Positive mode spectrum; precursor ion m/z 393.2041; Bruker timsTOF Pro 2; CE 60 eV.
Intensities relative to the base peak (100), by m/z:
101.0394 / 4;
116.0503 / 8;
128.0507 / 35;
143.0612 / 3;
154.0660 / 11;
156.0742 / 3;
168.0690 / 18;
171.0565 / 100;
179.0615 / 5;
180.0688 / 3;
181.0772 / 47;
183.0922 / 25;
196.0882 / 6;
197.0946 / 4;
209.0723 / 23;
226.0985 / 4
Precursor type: [M+H]+
Monoisotopic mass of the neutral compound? 392.1961
State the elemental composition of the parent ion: C21H25N6O2+
Assign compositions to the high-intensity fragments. 128.0507 C9H6N+
Which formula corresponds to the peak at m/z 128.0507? C9H6N+
Loss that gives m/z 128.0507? C12H19N5O2
Elemental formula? C21H24N6O2
Equivalents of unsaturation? 13
Notes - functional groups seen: amide; benzene ring; pyridine
Structure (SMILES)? Cc1c(C(=O)NCCC(=O)NC2CCCC2)nnn1-c1cccc2ncccc12
